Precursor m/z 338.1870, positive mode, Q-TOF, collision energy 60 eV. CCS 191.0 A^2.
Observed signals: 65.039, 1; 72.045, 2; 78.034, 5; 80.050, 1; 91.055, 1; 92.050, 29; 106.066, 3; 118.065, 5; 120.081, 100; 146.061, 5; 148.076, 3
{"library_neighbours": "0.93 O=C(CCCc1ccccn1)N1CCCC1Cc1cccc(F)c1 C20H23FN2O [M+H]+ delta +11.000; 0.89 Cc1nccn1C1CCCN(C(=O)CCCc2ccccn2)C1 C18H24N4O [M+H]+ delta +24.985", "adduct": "[M+H]+", "formula": "C20H23N3O2", "precursor_ion": "C20H24N3O2+", "name": "N,N-dimethyl-1-[4-(pyridin-2-yl)butanoyl]-2,3-dihydro-1H-indole-5-carboxamide", "smiles": "CN(C)C(=O)c1ccc2c(c1)CCN2C(=O)CCCc1ccccn1"}
